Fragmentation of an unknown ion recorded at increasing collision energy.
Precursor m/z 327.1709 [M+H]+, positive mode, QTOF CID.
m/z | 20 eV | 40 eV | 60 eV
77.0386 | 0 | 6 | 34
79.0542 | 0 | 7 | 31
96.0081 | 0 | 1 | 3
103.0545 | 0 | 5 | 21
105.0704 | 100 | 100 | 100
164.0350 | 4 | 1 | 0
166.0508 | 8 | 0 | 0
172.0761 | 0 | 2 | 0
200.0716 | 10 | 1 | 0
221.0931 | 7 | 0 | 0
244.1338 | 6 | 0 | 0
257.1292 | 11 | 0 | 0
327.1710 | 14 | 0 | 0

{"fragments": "257.1292 C15H17N2O2+; 200.0716 C12H10NO2+; 105.0704 C8H9+; 103.0545 C8H7+; 79.0542 C6H7+; 77.0386 C6H5+", "formula": "C19H22N2O3", "smiles": "Cc1cccc(CN(C(=O)c2ncoc2C2CCCO2)C2CC2)c1"}
